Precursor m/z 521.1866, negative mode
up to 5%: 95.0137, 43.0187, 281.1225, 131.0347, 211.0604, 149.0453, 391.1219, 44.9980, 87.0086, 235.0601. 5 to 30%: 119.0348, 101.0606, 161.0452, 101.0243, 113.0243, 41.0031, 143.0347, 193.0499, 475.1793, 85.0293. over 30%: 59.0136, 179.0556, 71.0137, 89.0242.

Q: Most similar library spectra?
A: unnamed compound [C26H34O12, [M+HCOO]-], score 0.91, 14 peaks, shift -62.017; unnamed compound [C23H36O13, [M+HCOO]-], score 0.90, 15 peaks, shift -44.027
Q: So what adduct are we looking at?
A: [M+HCOO]-
Q: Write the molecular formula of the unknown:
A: C21H32O12
Q: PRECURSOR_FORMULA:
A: C22H33O14-
Q: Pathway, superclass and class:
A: Terpenoids > Monoterpenoids > Iridoids monoterpenoids
Q: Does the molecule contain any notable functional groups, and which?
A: ester; alcohol; glycoside; epoxide
Q: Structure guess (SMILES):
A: C1(CO)OC(OCC2=COC(OC(=O)CC(C)C)C3C2C2OC2C3(O)CO)C(O)C(O)C1O
Q: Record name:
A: Kanokoside A
Q: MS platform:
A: Orbitrap ID-X, MSn scans merged into one pseudo-MS2
Q: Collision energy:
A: NCE 15/20/40/60 merged
